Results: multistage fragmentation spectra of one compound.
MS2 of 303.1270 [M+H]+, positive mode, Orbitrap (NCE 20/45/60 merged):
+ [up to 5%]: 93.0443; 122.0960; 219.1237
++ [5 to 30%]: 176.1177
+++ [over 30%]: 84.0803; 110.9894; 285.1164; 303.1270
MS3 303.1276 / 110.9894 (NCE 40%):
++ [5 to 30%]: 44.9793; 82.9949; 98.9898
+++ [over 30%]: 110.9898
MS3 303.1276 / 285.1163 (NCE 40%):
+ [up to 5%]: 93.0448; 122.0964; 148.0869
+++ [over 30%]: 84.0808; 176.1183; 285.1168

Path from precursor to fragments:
C15H19N4OS+, minus C10H16N4 gives C5H3OS+
C15H19N4OS+, minus H2O gives C15H17N4S+
Formula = C15H18N4OS
Smiles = O=C(NCc1nccc(N2CCCCC2)n1)c1cccs1
